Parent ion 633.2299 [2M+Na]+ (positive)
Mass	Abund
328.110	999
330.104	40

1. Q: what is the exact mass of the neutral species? 305.1198
2. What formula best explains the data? C15H19N3O2S
3. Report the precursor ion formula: C30H38N6NaO4S2+
4. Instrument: Bruker timsTOF Pro 2
5. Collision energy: 20 eV
6. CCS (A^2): 247.8
